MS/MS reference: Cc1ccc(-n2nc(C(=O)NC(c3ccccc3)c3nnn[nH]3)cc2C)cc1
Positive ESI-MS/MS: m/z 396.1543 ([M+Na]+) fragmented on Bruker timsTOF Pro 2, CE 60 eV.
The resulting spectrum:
msms = {199.0874: (100, "C12H11N2O+"), 156.0656: 18, 156.0702: (16, "C10H8N2+"), 103.0535: 15, 155.0583: 10, 155.0612: (9, "C10H7N2+"), 201.0923: 8, 130.0669: 7, 200.0840: 5, 154.0605: 5, 159.0693: 5, 198.1057: 4, 173.0596: 3, 169.0747: 3, 132.0778: 2}
Collision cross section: 207.5
